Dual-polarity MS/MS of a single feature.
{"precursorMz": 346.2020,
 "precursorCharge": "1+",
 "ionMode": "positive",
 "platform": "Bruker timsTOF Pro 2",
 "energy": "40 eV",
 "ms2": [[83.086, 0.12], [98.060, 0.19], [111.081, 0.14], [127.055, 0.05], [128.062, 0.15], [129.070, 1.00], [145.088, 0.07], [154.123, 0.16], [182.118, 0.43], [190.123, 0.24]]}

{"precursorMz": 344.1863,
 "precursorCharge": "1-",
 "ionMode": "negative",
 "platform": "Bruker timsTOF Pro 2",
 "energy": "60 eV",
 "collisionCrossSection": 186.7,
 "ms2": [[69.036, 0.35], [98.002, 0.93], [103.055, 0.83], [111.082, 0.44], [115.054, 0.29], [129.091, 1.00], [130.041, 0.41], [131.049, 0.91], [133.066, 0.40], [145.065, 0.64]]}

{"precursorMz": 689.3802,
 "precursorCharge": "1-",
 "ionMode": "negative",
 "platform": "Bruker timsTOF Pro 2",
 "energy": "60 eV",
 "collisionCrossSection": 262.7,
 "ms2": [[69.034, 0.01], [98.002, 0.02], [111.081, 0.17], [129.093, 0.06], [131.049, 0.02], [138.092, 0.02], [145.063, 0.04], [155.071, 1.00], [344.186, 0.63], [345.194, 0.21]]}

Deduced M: 345.1947 from 346.2020 as [M+H]+, 345.1936 from 344.1863 as [M-H]-, 345.1937 from 689.3802 as [2M-H]-.
Which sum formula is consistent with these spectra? C20H27NO4. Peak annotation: from the [2M-H]- precursor, 344.186 C20H26NO4-, 155.071 C8H11O3-, 129.093 C7H13O2-, 111.081 C7H11O-. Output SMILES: CC(C)CC(CC(=O)O)C(=O)N1CCOC2(CCc3ccccc32)C1. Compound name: 3-({2,3-dihydrospiro[indene-1,2'-morpholin]-4'-yl}carbonyl)-5-methylhexanoic acid.
